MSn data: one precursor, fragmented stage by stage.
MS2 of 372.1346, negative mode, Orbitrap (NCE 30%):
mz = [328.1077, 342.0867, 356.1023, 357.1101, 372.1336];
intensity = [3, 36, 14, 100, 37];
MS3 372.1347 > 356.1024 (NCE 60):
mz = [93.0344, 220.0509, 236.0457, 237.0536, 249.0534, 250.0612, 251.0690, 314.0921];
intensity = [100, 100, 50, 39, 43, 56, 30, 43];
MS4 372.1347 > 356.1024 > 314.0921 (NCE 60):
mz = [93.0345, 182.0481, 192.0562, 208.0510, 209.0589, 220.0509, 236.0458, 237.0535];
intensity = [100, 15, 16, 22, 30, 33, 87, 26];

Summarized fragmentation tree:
C22H18N3O3- -(CH4)-> C21H14N3O3- -(C2H2O)-> C19H12N3O2-
Precursor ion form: [M-H]-. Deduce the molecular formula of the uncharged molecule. C22H19N3O3. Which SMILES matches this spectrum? COc1cc2ncnc(Nc3ccc(Oc4ccccc4)cc3)c2cc1OC.
